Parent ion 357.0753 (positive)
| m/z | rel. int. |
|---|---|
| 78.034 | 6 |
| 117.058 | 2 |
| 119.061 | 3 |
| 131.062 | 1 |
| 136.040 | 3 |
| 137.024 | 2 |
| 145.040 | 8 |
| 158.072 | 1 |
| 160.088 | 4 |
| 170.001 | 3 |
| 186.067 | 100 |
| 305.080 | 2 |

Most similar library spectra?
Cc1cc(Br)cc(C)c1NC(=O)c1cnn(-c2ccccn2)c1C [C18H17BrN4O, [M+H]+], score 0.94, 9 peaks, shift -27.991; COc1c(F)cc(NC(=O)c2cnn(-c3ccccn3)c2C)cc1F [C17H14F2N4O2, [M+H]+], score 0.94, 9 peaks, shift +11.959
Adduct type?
[M+H]+
Neutral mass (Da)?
356.0676
Provide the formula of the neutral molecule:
C17H13ClN4O3
Best-matching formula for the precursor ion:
C17H14ClN4O3+
Major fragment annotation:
186.067 C10H8N3O+, 160.088 C9H10N3+, 78.034 C5H4N+
Structure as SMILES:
c12cc(Cl)c(NC(=O)c3cnn(-c4ccccn4)c3C)cc1OCO2
Record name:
N-(6-chloro-1,3-dioxaindan-5-yl)-5-methyl-1-(pyridin-2-yl)-1H-pyrazole-4-carboxamide
Instrument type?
Bruker timsTOF Pro 2
Which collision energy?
40 eV
CCS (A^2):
184.9
